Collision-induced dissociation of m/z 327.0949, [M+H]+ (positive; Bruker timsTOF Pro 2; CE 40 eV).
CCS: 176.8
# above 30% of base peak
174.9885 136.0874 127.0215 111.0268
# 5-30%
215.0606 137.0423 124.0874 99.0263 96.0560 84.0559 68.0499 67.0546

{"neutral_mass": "326.0871", "formula": "C13H18N4O2S2", "smiles": "Cc1cc(S(=O)(=O)NCc2nnc(C)n2C2CC2)sc1C"}
